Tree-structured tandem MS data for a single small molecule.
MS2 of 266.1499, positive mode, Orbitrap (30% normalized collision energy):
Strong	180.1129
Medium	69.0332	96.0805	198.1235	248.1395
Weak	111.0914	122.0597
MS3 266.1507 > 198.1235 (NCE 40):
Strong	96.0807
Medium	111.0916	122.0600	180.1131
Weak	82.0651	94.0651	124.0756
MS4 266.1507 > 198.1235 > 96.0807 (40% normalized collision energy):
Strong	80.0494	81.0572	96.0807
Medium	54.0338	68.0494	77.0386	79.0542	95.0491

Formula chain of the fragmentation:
C13H20N3O3+ -(C4H4O)-> C9H16N3O2+ -(C3H6N2O2)-> C6H10N+
- Ion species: [M+H]+
- Anyone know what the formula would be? C13H19N3O3
- Top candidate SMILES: Cc1noc(CC2(O)CCCN(C(=O)C3CC3)C2)n1
